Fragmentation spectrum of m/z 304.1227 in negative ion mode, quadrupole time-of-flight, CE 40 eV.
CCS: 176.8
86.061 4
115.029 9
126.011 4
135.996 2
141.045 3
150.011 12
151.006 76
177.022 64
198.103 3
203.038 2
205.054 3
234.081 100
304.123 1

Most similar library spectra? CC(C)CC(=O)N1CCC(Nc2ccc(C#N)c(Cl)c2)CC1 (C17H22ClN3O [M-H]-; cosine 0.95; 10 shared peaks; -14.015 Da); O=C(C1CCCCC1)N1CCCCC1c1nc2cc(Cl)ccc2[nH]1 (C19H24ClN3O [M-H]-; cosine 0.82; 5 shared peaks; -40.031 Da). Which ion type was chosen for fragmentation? [M-H]-. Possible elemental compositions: C16H20ClN3O (+1.6 ppm), C14H24FNOS2 (+5.4 ppm), C11H20FN5O2S (-7.2 ppm), C9H16F5N5O (+8.1 ppm), C11H17F6N3 (-8.8 ppm); 31 CHNOPSFCl formulas within 10 ppm. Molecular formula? C16H20ClN3O. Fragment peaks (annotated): 234.081 C12H13ClN3-; 177.022 C9H6ClN2-; 151.006 C7H4ClN2-. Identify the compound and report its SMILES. CCCC(=O)N1CCC(Nc2cccc(Cl)c2C#N)CC1.
